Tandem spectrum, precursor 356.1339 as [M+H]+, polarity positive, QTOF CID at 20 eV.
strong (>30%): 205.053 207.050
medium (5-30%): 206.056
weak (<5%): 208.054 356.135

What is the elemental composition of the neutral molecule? C17H20ClF2N3O
What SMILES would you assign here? Cc1nn(-c2ccccc2Cl)cc1CN1CCC(O)(C(F)F)CC1
